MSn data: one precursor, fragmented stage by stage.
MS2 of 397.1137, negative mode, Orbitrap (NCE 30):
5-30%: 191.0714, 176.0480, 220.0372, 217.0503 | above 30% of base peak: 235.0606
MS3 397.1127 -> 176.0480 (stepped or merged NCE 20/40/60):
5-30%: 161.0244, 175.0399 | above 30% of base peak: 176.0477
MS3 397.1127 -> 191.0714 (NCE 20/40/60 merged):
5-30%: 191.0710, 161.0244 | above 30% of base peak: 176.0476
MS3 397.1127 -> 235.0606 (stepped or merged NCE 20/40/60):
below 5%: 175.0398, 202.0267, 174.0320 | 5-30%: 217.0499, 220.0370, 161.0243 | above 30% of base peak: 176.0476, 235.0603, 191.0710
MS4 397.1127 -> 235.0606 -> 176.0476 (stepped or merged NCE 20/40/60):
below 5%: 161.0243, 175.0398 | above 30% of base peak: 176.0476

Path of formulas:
C18H21O10- -(C8H13O7)-> C10H8O3-
C18H21O10- -(C7H10O7)-> C11H11O3-
C18H21O10- -(C6H10O5)-> C12H11O5- -(C2H3O2)-> C10H8O3-
{"adduct": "[M-H]-", "formula": "C18H22O10", "class": "Organooxygen compounds / Carbohydrates and carbohydrate conjugates", "smiles": "COc1c(OC2OC(CO)C(O)C(O)C2O)c(CCC(=O)O)cc2ccoc12", "name": "Cnidioside B"}
